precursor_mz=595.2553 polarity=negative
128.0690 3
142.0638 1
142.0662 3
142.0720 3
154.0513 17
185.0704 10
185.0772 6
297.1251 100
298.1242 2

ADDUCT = [2M-H]-
FORMULA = C17H18N2O3
PRECURSOR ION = C34H35N4O6-
FRAGMENTS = 297.1251 C17H17N2O3-; 185.0704 C11H9N2O-; 154.0513 C7H8NO3-
RDBE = 10
SMILES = O=C(NC1CCCC1C(=O)O)c1ccc(-c2ccccc2)[nH]1
INSTRUMENT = Bruker timsTOF Pro 2
COLLISION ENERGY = 20/40/60 eV combined
CCS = 235.6
